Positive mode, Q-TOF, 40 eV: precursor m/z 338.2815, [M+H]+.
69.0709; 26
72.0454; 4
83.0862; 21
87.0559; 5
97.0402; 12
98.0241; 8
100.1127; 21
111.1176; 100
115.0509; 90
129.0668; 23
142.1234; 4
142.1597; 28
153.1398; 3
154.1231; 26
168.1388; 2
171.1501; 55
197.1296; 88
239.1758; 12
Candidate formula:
C19H35N3O2
What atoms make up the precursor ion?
C19H36N3O2+
Identify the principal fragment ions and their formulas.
197.1296 C10H17N2O2+, 115.0509 C4H7N2O2+, 111.1176 C8H15+
Resolved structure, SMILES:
CN(C(=O)NCCC(=O)NC1CCCCC1)C1CCCCCCC1
